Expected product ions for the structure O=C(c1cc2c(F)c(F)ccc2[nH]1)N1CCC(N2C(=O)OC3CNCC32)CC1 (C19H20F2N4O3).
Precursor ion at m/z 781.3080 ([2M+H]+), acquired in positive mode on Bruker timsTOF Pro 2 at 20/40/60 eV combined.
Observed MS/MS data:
Abundant: 212.138, 391.158 | Low abundance: 110.061
